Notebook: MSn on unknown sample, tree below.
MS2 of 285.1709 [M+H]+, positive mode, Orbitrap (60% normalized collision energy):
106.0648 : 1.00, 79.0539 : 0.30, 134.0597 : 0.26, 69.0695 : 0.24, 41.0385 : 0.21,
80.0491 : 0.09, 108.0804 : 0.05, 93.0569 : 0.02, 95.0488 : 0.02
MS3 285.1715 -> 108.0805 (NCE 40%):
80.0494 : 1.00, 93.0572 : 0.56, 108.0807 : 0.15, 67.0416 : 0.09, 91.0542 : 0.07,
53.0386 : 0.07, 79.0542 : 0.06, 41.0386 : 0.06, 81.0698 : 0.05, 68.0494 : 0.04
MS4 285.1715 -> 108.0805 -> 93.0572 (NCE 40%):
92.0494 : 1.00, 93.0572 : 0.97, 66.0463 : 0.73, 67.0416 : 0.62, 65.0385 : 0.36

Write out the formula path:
C16H21N4O+ -(C9H11N3O)-> C7H10N+ -(CH3)-> C6H7N+
Based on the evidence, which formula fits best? C16H20N4O
Any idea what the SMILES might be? CC(C1CC1)n1cc(NC(=O)c2cc[nH]c2C2CC2)cn1
